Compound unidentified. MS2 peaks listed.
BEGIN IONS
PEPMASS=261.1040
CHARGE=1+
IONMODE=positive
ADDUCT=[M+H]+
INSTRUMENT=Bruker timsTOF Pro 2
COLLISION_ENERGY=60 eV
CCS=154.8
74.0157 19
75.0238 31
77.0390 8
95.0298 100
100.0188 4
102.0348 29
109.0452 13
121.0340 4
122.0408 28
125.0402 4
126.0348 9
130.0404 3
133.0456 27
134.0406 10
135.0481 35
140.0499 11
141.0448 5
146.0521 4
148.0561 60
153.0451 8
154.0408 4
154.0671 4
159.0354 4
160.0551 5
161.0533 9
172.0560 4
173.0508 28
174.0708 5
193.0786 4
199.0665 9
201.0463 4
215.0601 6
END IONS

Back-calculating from [M+H]+, 261.1040 - 1.0073 yields a neutral mass of 260.0967 Da.
Formula: C14H13FN2O2, +2.4 ppm, RDBE 9 (one of 22 candidates at 10 ppm).
Fragments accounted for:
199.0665 C12H8FN2+, loss of C2H6O2
173.0508 C10H6FN2+, loss of C4H8O2
161.0533 C9H6FN2+, loss of C5H8O2
109.0452 C7H6F+, loss of C7H8N2O2; fluorobenzyl
95.0298 C6H4F+, loss of C8H10N2O2
Cleavage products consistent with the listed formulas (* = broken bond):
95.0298 *c1ccccc1F
All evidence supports C14H13FN2O2 with the connectivity O=C(O)c1nn(-c2ccccc2F)c2c1CCCC2.
